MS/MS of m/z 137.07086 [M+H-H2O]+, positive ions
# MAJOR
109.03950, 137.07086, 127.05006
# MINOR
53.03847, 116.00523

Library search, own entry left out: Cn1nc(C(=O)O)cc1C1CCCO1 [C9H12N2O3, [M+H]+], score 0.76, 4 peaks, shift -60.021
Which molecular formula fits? C7H10N2O2
MS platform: Orbitrap ID-X
Collision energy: NCE 20
